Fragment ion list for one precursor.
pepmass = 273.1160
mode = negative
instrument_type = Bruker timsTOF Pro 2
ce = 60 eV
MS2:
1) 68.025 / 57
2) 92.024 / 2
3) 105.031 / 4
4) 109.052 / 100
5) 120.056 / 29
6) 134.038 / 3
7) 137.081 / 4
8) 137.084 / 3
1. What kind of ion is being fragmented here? [M-H]-
2. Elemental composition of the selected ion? C14H14FN4O-
3. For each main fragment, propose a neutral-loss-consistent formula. 137.081 C6H9N4-; 120.056 C6H6N3-; 109.052 C4H5N4-; 105.031 C5H3N3-; 68.025 C2H2N3-
4. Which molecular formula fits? C14H15FN4O
5. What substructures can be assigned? amide; benzene ring; aryl fluoride
6. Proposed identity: 2-(4-fluorophenyl)-N-[1-(4H-1,2,4-triazol-3-yl)cyclobutyl]acetamide
7. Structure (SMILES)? c1cc(F)ccc1CC(=O)NC1(c2nnc[nH]2)CCC1
